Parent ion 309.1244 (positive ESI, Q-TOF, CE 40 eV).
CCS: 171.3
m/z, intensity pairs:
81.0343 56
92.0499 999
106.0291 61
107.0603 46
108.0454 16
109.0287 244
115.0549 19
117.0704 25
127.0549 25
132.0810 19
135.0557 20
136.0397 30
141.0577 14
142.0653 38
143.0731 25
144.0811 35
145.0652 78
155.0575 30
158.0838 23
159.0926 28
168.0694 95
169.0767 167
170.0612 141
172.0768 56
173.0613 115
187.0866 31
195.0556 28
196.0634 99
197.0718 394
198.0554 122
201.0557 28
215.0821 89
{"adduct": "[M+H]+", "formula": "C18H16N2O3", "fragments": "197.0718 C12H9N2O+, 170.0612 C11H8NO+, 169.0767 C11H9N2+, 109.0287 C6H5O2+, 92.0499 C6H6N+", "smiles": "O=C(NCc1ccccn1)c1occc1COc1ccccc1"}
